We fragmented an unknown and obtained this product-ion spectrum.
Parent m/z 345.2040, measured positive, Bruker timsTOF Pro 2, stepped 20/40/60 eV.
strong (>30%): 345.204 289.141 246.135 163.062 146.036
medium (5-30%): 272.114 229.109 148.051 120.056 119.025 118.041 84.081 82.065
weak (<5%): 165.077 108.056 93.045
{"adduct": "[M+H]+", "formula": "C17H24N6O2", "smiles": "CC(C)(C)NC(=O)N1CCC(NC(=O)c2ccc3nncn3c2)CC1"}
